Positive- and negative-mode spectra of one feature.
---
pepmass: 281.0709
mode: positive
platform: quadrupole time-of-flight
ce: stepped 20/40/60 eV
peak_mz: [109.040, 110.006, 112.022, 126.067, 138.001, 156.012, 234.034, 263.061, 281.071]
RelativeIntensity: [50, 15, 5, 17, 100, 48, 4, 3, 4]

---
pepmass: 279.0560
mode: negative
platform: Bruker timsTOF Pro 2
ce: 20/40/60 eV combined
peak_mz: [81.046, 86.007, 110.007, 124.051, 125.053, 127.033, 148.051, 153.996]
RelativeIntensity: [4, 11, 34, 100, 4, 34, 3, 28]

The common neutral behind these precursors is 280.0636 from 281.0709 as [M+H]+; 280.0633 from 279.0560 as [M-H]-.
formula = C11H12N4O3S
fragments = from the [M-H]- precursor, 153.996 C6H4NO2S-; 127.033 C5H7N2S-; 124.051 C5H6N3O-; 110.007 C5H4NS-; 86.007 C3H4NS-
smiles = Cc1cc(C(=O)NCCc2nc(C(=O)O)cs2)n[nH]1
name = 2-{2-[(5-methyl-1H-pyrazol-3-yl)formamido]ethyl}-1,3-thiazole-4-carboxylic acid
